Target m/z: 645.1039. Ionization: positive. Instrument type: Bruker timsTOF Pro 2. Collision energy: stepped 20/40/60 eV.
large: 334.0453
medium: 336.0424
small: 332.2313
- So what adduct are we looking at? [2M+Na]+
- Which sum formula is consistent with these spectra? C14H14ClNO5
